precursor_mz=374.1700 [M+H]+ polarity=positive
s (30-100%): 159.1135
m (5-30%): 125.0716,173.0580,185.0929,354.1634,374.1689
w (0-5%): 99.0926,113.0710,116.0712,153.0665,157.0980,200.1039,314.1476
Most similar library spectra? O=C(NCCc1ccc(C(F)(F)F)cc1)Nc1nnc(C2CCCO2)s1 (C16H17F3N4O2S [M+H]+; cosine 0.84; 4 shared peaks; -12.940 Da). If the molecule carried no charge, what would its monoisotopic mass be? 373.1613. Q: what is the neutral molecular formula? C17H22F3N3O3. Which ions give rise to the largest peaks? 185.0929 C8H13N2O3+; 173.0580 C9H8F3+; 159.1135 C7H15N2O2+. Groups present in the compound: amide; methoxy; urea; benzene ring; piperazine; trifluoromethyl. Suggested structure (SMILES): COCC(=O)N1CCN(C(=O)NCc2ccc(C(F)(F)F)cc2C)CC1. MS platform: Bruker timsTOF Pro 2. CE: 20 eV. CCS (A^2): 173.7.
